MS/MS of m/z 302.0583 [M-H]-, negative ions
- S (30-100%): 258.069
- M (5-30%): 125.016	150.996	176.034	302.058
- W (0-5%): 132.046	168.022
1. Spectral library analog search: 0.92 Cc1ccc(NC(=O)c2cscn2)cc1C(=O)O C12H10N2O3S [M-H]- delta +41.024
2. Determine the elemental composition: C16H14ClNO3
3. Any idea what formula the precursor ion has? C16H13ClNO3-
4. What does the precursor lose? CO2 (carbon dioxide) to 258.069
5. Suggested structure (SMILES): Cc1c(NC(=O)Cc2ccc(Cl)cc2)cccc1C(=O)O
6. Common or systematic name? 3-[2-(4-chlorophenyl)acetamido]-2-methylbenzoic acid
7. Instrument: Bruker timsTOF Pro 2
8. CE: 20/40/60 eV combined
9. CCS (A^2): 180.6
